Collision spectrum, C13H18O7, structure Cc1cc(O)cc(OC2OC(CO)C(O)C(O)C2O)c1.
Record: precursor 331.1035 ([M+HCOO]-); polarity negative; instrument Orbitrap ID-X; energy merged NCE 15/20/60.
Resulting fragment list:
tall (>30%):
44.9979 [CHO2-],123.0450 [C7H7O2-],161.0455 [C6H9O5-],285.0964 [C13H17O7-]
medium (5-30%):
71.0137 [C3H3O2-],79.0550 [C6H7-],81.0343 [C5H5O-],101.0244 [C4H5O3-],113.0244 [C5H5O3-],331.1013
short (<5%):
41.0030 [C2HO-],159.0299 [C6H7O5-]
